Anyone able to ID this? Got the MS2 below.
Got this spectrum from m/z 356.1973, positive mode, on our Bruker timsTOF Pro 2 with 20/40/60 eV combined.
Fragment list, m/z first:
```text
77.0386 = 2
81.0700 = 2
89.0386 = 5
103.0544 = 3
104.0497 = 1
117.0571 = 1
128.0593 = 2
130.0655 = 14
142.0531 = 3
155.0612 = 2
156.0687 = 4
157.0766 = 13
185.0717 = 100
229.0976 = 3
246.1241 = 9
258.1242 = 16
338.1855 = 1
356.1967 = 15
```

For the [M+H]+ case the neutral comes to 356.1973 - 1.0073 = 355.1900 Da.
Candidate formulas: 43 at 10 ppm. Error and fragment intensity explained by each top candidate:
C11H27FN7O3P +0.9 ppm, 74%
C20H25N3O3 +1.2 ppm, 97%
C16H21N9O +8.8 ppm, 82%
Fragment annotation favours C20H25N3O3, with a +1.2 ppm error and RDBE of 10.
Fragments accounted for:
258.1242 C14H16N3O2+, loss of C6H10O
246.1241 C13H16N3O2+, loss of C7H10O
185.0717 C11H9N2O+, loss of C9H17NO2
157.0766 C10H9N2+, loss of C10H17NO3
130.0655 C9H8N+, loss of C11H18N2O3
Annotation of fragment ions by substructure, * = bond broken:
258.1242 *CN(CCO*)C(=O)c1ccc(-n2cccn2)c(C)c1
246.1241 *OCCN(*)C(=O)c1ccc(-n2cccn2)c(C)c1
185.0717 *C(=O)c1ccc(-n2cccn2)c(C)c1
157.0766 *c1ccc(-n2cccn2)c(C)c1
The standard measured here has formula C20H25N3O3 and structure Cc1cc(C(=O)N2CCOC3(CCOCC3)CC2)ccc1-n1cccn1.
